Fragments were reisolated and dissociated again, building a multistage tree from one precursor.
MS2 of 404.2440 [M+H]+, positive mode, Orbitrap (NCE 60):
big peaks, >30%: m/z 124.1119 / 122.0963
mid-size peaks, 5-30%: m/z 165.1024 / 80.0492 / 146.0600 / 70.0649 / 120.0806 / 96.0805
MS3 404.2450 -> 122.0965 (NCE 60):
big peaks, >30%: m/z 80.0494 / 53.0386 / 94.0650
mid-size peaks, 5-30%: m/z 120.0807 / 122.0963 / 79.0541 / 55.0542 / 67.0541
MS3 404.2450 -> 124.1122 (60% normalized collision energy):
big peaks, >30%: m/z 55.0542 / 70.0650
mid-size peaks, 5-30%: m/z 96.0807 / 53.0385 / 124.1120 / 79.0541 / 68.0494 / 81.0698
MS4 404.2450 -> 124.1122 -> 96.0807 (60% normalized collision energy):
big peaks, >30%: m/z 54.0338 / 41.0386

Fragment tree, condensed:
C24H30N5O+ -(C16H18N4O)-> C8H12N+
C24H30N5O+ -(C16H16N4O)-> C8H14N+ -(C2H4)-> C6H10N+
1. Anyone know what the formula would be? C24H29N5O
2. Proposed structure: O=C(NCc1cccc(Cn2cnc3ccccc32)c1)NC1CCN2CCCC2C1
